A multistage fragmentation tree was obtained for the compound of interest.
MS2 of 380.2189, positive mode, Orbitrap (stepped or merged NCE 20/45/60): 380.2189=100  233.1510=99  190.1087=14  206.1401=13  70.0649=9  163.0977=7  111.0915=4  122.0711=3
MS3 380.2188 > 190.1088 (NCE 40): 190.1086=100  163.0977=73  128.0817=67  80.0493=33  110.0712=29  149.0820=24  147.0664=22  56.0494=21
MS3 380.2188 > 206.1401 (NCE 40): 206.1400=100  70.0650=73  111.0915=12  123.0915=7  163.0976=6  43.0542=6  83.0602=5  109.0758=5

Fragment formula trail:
C20H26N7O+ -(C11H14N2O)-> C9H12N5+
C20H26N7O+ -(C10H10N2O)-> C10H16N5+
{"adduct": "[M+H]+", "formula": "C20H25N7O", "smiles": "CCc1ccc(NC(=O)N2CCN(c3cnn4c(CC)nnc4c3)CC2)cc1", "name": "4-{3-ETHYL-[1,2,4]TRIAZOLO[4,3-B]PYRIDAZIN-7-YL}-N-(4-ETHYLPHENYL)PIPERAZINE-1-CARBOXAMIDE"}
